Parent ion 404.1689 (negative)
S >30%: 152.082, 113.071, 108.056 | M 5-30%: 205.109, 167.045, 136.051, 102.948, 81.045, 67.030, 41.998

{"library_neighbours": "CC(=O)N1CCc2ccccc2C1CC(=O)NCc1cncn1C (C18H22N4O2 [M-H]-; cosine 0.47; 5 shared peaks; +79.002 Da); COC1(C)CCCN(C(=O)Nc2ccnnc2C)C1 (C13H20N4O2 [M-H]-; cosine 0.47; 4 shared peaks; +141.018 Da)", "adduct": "[M-H]-", "formula": "C17H23N7O5", "fragments": "167.045 C7H7N2O3-, 113.071 C5H9N2O-, 108.056 C5H6N3-, 67.030 C3H3N2-, 41.998 CNO-", "rdbe": "10", "smiles": "CN1C(=O)CC(C(=O)NC(Cc2cnc[nH]2)C(=O)N2CCCC2C(N)=O)NC1=O", "name": "Taltirelin", "instrument": "Orbitrap ID-X", "collision_energy": "NCE 60%"}
